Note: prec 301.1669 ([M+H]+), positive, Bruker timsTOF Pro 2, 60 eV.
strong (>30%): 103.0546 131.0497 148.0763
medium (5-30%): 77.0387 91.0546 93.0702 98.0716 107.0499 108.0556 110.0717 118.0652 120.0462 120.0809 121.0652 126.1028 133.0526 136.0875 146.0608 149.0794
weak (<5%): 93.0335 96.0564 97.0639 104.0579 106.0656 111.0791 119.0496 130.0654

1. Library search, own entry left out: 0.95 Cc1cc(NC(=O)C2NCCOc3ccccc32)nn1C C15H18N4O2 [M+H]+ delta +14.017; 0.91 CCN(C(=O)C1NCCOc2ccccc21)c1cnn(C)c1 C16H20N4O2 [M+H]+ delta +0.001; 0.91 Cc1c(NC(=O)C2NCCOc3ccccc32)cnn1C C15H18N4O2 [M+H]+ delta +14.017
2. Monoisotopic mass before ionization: 300.1586
3. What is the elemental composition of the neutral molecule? C16H20N4O2
4. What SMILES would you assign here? CCc1cc(NC(=O)C2NCCOc3ccccc32)nn1C
